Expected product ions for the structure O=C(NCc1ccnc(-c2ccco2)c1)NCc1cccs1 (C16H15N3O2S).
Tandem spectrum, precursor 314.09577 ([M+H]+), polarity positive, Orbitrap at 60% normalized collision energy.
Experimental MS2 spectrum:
mz = [201.06571,173.07083,117.05696,159.06758,97.01033,130.06484,131.07267,146.05973,118.06481,172.06304,145.07570,145.05206,148.07566,135.04391,174.07854];
intensity = [1000,745,407,153,141,124,116,68,53,45,43,37,29,26,26];
label = ["C11H9N2O2+","C10H9N2O+","C8H7N+","C10H9NO+","C5H5S+","C9H8N+","C9H9N+","C9H8NO+","C8H8N+","C10H8N2O+","C9H9N2+","C9H7NO+","","","C10H10N2O+"]
